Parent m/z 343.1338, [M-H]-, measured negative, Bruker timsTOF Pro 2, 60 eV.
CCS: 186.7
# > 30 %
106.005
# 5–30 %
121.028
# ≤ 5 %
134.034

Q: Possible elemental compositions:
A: C18H21ClN4O (+2.0 ppm), C16H20N6OS (-2.5 ppm), C20H21FO4 (-3.8 ppm); 71 CHNOPSFCl formulas within 10 ppm
Q: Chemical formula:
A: C18H21ClN4O
Q: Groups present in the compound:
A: tertiary amine; nitrile; benzene ring; piperidine; aryl chloride
Q: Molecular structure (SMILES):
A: Cc1nc(C#N)c(NCC(c2ccccc2Cl)N2CCCCC2)o1
